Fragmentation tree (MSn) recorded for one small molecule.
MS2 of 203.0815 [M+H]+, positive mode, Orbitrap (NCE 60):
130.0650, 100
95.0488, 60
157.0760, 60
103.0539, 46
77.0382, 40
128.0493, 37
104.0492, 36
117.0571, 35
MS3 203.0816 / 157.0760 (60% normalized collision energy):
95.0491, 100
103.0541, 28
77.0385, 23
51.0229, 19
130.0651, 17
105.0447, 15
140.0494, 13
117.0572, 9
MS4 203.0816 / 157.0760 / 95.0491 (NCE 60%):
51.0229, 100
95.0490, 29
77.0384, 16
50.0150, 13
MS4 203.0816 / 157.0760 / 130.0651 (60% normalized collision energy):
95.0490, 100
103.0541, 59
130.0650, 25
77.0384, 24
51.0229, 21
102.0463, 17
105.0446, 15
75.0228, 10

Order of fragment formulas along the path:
C11H11N2O2+, minus CH2O2 gives C10H9N2+, minus CHN gives C9H8N+
Formula: C11H10N2O2
Smiles: O=C(O)Cc1cnn(-c2ccccc2)c1
